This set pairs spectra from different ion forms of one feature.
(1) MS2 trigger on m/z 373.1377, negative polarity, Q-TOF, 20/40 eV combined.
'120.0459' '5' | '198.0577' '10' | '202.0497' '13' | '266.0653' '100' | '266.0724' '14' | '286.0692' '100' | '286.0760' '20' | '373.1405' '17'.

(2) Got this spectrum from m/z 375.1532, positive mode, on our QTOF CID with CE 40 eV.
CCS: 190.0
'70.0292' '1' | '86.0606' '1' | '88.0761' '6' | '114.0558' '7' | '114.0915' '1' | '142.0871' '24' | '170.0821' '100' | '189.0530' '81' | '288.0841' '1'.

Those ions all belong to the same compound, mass 374.1450 from 373.1377 as [M-H]-, 374.1459 from 375.1532 as [M+H]+.
formula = C17H21F3N2O4
fragments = from the [M-H]- precursor, 286.0692 C13H11F3NO3-; 202.0497 C9H7F3NO-; 120.0459 C7H6NO-
name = 4-(morpholin-4-yl)-4-oxo-N-{[3-(2,2,2-trifluoroethoxy)phenyl]methyl}butanamide
smiles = O=C(CCC(=O)N1CCOCC1)NCc1cccc(OCC(F)(F)F)c1
